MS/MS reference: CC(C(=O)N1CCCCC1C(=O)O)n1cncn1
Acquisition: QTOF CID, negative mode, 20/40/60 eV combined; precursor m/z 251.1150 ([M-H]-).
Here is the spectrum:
68.026(15) | 84.082(2) | 94.041(5) | 96.033(2) | 96.057(3) | 110.061(4) | 122.036(4) | 128.072(36) | 151.099(2) | 180.114(17) | 205.109(3) | 207.126(100) | 233.105(3) | 251.116(79)
CCS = 156.7
